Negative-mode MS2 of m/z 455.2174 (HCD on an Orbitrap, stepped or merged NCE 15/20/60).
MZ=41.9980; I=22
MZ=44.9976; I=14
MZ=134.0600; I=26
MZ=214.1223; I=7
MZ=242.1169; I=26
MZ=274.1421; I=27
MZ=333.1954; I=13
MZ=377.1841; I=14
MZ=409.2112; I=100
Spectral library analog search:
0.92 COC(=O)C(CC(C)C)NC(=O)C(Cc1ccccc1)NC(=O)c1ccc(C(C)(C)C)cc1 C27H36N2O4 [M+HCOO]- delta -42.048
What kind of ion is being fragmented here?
[M+HCOO]-
Suggest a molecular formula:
C24H30N2O4
Identify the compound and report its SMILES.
C(=O)(NC(CC(C)C)C(=O)OC)C(Cc1ccccc1)NC(=O)c1ccc(C)cc1
